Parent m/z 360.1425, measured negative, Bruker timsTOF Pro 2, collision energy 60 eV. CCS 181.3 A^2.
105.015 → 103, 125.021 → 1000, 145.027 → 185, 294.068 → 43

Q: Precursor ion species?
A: [M+HCOO]-
Q: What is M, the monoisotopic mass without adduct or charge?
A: 315.1446
Q: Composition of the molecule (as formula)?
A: C16H20F3NO2
Q: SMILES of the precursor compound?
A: O=C(NCC1CCCC(CO)C1)c1cccc(C(F)F)c1F
